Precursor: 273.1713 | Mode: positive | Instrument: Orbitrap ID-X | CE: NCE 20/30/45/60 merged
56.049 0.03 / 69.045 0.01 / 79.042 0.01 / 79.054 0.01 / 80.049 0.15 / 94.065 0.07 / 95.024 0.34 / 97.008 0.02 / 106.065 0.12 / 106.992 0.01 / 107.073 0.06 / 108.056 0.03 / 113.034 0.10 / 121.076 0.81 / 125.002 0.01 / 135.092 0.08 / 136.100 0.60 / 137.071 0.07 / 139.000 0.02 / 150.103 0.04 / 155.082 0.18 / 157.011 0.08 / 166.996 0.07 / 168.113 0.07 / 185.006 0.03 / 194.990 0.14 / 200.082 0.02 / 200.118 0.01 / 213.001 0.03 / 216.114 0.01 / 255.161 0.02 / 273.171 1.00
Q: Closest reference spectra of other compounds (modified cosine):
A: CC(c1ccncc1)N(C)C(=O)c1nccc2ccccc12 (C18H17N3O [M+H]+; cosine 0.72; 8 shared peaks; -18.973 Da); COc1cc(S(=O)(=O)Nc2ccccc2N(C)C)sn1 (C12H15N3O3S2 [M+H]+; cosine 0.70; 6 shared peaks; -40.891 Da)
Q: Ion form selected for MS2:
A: [M+H]+
Q: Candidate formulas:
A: C7H22ClFN8 (+0.1 ppm), C15H20N4O (+1.1 ppm), C15H28S2 (+2.9 ppm), C12H21FN4O2 (-3.1 ppm); 5 CHNOPSFCl formulas within 5 ppm
Q: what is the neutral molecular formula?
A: C15H20N4O
Q: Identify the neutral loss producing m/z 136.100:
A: C7H9N2O
Q: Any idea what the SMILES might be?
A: CC(c1ccncc1)N(C)C(=O)c1ccn(C(C)C)n1
